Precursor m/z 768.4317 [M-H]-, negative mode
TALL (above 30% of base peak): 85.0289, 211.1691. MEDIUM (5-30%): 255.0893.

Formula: C43H63NO11. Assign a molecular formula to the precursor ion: C43H62NO11-. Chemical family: Milbemycins. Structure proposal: C1CCC(C2OC3(CCC2C)CC2CC(CC=C(C)C(OC4CC(OC)C(O)C(C)O4)C(C)C=CC=C4COC5C(=NO)C(C)=CC(C(=O)O2)C45O)O3)CC1. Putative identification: selamectin. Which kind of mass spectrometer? Orbitrap ID-X. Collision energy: NCE 30%.
